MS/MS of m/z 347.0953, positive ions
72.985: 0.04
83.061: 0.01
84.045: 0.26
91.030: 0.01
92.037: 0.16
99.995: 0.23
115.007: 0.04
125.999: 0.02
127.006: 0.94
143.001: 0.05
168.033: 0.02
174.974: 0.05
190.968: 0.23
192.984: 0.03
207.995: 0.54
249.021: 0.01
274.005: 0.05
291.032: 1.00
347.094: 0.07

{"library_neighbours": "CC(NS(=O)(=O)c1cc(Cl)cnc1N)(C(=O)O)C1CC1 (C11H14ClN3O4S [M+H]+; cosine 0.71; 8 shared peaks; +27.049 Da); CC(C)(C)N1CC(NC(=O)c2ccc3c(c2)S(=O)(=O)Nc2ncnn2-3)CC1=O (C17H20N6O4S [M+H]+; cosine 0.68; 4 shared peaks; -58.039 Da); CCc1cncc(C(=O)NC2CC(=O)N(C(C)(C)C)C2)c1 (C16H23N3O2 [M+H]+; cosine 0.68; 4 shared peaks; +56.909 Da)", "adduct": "[M+H]+", "formula": "C13H19ClN4O3S", "precursor_ion": "C13H20ClN4O3S+", "fragments": "291.032 C9H12ClN4O3S+, 274.005 C9H9ClN3O3S+, 190.968 C5H4ClN2O2S+, 174.974 C5H4ClN2OS+, 127.006 C5H4ClN2+, 92.037 C5H4N2+, 84.045 C4H6NO+", "smiles": "CC(C)(C)N1CC(NS(=O)(=O)c2cc(Cl)cnc2N)CC1=O", "instrument": "Bruker timsTOF Pro 2", "collision_energy": "stepped 20/40/60 eV", "ccs": "173.5"}
